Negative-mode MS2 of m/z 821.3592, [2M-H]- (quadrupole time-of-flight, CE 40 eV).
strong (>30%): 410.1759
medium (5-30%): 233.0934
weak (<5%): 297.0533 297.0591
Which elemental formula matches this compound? C19H29N3O5S
Top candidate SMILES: O=S(=O)(N1CCN(C(=O)c2ccc(OC)cc2O)CC1)N(C)C1CCCCC1
Identify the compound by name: N-cyclohexyl-4-(2-hydroxy-4-methoxybenzoyl)-N-methylpiperazine-1-sulfonamide
